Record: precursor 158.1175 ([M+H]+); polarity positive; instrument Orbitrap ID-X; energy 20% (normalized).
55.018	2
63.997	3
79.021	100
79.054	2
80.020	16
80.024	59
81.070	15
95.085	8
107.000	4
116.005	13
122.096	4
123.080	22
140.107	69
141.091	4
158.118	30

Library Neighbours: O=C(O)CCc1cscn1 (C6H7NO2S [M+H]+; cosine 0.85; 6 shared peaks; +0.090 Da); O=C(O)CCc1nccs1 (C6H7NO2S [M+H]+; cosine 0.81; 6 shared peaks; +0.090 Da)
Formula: C8H15NO2
Precursor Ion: C8H16NO2+
Fragments: 141.091 C8H13O2+; 140.107 C8H14NO+; 123.080 C8H11O+; 122.096 C8H12N+; 95.085 C7H11+; 81.070 C6H9+
Neutral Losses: H3N (ammonia) to 141.091; H2O (water) to 140.107; H4O2 (two waters) to 122.096
Name: Gababutin
Smiles: NCC1(CC(=O)O)CCCC1
